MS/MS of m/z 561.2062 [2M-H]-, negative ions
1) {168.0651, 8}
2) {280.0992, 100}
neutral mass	281.1063
formula	C14H16FNO4
smiles	c1(F)ccccc1OC(C)CNC(=O)C1CC1C(=O)O
name	2-{[2-(2-fluorophenoxy)propyl]carbamoyl}cyclopropane-1-carboxylic acid
instrument	Bruker timsTOF Pro 2
collision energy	20 eV
ccs	230.2
